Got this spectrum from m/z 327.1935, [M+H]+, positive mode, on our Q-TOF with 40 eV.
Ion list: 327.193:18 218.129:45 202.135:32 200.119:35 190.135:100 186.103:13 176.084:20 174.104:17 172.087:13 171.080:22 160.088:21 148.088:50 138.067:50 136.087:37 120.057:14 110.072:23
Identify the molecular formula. C17H22N6O. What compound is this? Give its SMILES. C1(C2CC2)CN(c2nccc(CO)n2)CC1c1nc(C2CC2)n[nH]1.
